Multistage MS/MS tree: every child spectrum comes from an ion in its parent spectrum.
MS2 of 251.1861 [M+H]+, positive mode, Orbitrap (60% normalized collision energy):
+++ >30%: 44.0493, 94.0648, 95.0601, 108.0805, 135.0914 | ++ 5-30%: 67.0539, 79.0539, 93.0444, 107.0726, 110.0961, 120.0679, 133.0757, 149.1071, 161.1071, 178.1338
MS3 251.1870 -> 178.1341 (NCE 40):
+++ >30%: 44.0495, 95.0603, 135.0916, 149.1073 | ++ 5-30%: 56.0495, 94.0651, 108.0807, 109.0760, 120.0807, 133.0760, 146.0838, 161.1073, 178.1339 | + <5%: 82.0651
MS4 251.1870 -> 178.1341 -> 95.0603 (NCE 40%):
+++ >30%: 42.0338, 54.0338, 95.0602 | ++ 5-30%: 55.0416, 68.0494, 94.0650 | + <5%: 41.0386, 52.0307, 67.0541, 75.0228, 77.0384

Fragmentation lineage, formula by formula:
C13H23N4O+ -(C3H7NO)-> C10H16N3+ -(C5H9N)-> C5H7N2+
1. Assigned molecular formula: C13H22N4O
2. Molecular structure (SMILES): CC(=O)NCC1CCCN(C)C1c1cnn(C)c1
